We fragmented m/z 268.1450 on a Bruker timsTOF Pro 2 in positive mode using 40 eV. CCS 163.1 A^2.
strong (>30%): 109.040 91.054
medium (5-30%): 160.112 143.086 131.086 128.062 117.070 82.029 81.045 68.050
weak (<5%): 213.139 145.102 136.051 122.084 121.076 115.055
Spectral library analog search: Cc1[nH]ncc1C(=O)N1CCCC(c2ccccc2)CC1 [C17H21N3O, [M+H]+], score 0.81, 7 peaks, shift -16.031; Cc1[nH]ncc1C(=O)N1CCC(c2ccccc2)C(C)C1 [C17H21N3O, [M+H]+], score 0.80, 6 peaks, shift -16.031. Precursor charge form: [M+H]+. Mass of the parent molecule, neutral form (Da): 267.1372. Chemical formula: C16H17N3O. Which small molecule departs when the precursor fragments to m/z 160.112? C5H4N2O. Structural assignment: O=C(c1ccnnc1)N1CCC(Cc2ccccc2)C1.
